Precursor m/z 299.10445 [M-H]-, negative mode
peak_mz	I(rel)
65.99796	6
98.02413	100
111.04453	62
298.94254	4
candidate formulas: C12H23F2O2PS (-2.4 ppm), C16H16N2O4 (+2.4 ppm), C13H20ClF3O2 (+4.4 ppm); 19 CHNOPSFCl formulas within 5 ppm
formula: C16H16N2O4
fragments: 111.04453 C6H7O2-, 98.02413 C4H4NO2-, 65.99796 C3NO-
smiles: COC(=O)C1=C(N)OC2=C(C(=O)CCC2)C1c1cccnc1
instrument: Orbitrap ID-X
collision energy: NCE 15
